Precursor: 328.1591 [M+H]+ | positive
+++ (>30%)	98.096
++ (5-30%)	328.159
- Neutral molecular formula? C17H21N5S
- Assign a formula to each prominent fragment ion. 98.096 C6H12N+
- Calc. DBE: 10
- Functional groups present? tertiary amine; benzene ring; piperidine
- Compound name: 6-(2-phenylethyl)-3-(1-piperidinylmethyl)[1,2,4]triazolo[3,4-b][1,3,4]thiadiazole
- Enter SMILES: c1ccc(CCc2nn3c(CN4CCCCC4)nnc3s2)cc1
- Instrument: Orbitrap ID-X
- CE: 20% (normalized)
